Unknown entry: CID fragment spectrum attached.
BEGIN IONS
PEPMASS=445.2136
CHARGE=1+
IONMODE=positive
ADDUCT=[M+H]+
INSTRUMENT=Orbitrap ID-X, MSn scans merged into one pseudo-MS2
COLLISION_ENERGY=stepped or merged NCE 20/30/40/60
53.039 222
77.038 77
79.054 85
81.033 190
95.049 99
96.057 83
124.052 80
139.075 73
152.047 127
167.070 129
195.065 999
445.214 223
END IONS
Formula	C24H29FN2O5
Smiles	COc1cc(C(=O)N2CCCC(C)(C(=O)NCc3ccc(F)cc3)C2)cc(OC)c1OC
